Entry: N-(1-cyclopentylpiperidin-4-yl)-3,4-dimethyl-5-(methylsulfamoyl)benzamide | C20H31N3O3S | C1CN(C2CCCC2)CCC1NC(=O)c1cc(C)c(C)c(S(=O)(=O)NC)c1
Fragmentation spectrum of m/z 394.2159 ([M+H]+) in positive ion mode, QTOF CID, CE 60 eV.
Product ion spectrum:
84.082:43[C5H10N+] 103.055:32[C8H7+] 119.050:28 131.050:34[C9H7O+] 139.022:16[C7H7OS+] 149.006:49[C8H5OS+] 150.092:10[C9H12NO+] 152.144:42[C10H18N+] 166.009:77 167.017:45[C8H7O2S+] 195.012:69[C9H7O3S+] 226.054:100[C10H12NO3S+]
